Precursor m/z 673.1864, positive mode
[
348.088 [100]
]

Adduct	[2M+Na]+
Formula	C15H19NO5S
Fragments	348.088 C15H19NNaO5S+
Instrument	Bruker timsTOF Pro 2
Collision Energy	20 eV
Ccs	287.3
